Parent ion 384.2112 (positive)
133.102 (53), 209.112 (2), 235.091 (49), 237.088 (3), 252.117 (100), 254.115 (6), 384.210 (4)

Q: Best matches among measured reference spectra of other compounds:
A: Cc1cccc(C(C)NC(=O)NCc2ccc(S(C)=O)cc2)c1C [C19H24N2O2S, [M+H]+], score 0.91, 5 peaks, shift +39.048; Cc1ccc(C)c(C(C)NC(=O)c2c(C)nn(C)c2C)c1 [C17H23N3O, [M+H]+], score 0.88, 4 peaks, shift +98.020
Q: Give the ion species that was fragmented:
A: [M+H]+
Q: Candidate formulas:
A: C22H29N3OS (+2.1 ppm), C20H34NO2PS (-2.3 ppm), C14H25F4N7O (-4.6 ppm); 53 CHNOPSFCl formulas within 10 ppm
Q: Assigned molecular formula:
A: C22H29N3OS
Q: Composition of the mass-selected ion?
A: C22H30N3OS+
Q: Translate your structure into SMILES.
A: Cc1ccc(C(C)NC(=O)N2CCC(c3nc4c(s3)CCC4)CC2)cc1C
Q: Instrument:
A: Bruker timsTOF Pro 2
Q: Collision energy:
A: 20 eV
Q: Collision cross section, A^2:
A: 186.1
